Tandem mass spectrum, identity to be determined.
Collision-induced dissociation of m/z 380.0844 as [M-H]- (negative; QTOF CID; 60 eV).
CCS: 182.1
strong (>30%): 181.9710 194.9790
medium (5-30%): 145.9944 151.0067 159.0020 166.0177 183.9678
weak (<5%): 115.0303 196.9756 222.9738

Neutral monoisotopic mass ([M-H]-): 380.0844 + 1.0073 = 381.0917 Da
Accurate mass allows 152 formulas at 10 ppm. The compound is C17H20ClN3O3S (+0.8 ppm, 9 rings plus double bonds).
Product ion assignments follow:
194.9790 C8H4ClN2S-, loss of C9H15NO3
181.9710 C7H3ClN2S-, loss of C10H16NO3
159.0020 C8H3N2S-, loss of C9H16ClNO3
151.0067 C7H4ClN2-, loss of C10H15NO3S
145.9944 C7H2N2S-, loss of C10H17ClNO3
115.0303 C7H3N2-, loss of C10H16ClNO3S
Fragment-to-structure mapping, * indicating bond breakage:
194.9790 *CSc1nc2cc(Cl)ccc2[nH]1
181.9710 *Sc1nc2cc(Cl)ccc2[nH]1
159.0020 *CSc1nc2cc(*)ccc2[nH]1
151.0067 *c1nc2cc(Cl)ccc2[nH]1
What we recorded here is ethyl 1-{2-[(5-chloro-1H-1,3-benzodiazol-2-yl)sulfanyl]acetyl}piperidine-3-carboxylate, with formula C17H20ClN3O3S and SMILES CCOC(=O)C1CCCN(C(=O)CSc2nc3cc(Cl)ccc3[nH]2)C1.
